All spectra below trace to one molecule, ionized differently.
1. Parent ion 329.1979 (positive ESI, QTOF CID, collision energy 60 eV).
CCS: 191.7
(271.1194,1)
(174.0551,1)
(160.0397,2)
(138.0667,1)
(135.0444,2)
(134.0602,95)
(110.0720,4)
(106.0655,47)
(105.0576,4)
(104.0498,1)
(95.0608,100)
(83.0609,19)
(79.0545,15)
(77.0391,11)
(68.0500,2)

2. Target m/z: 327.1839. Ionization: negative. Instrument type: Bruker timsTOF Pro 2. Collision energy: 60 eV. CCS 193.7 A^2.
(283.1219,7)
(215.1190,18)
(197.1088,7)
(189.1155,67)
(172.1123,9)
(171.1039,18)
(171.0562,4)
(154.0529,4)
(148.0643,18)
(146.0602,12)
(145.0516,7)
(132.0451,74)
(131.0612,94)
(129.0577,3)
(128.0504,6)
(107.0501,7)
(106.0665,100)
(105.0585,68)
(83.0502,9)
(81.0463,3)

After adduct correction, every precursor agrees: 328.1906 from 329.1979 as [M+H]+; 328.1912 from 327.1839 as [M-H]-.
Give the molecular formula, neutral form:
C18H24N4O2
Peak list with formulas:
from the [M-H]- precursor, 148.0643 C8H8N2O-, 132.0451 C8H6NO-, 131.0612 C8H7N2-, 106.0665 C7H8N-, 105.0585 C7H7N-
In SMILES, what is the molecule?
C(C(=O)Nc1ccc(C(=O)NCc2cncn2C)cc1C)C(C)C
